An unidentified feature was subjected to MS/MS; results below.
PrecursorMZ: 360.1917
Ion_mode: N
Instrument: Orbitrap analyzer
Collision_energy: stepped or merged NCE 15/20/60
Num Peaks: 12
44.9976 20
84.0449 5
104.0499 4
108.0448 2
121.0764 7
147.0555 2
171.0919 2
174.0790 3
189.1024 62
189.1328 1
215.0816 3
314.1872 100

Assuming [M+HCOO]-, what neutral mass results? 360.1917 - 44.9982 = 315.1935 Da.
formula_candidates=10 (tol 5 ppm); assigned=C18H25N3O2; error=-3.7 ppm; rdbe=8
Reading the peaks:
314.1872 C18H24N3O2-, loss of formic acid from the adduct (CH2O2)
215.0816 C12H11N2O2-, loss of C7H15NO2
189.1024 C11H13N2O-, loss of C8H13NO3
121.0764 C7H9N2-, loss of C12H17NO4
104.0499 C7H6N-, loss of C12H20N2O4
84.0449 C4H6NO-, loss of C15H20N2O3
Explained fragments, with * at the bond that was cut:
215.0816 *C(=O)Nc1ccc(C)c(NC(=O)C2CC2)c1
189.1024 *Nc1ccc(C)c(NC(=O)C2CC2)c1
121.0764 *Nc1ccc(C)c(N*)c1
84.0449 *NC(=O)C1CC1
The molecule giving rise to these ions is Cc1ccc(NC(=O)NC2CCCCC2)cc1NC(=O)C1CC1 (C18H25N3O2).
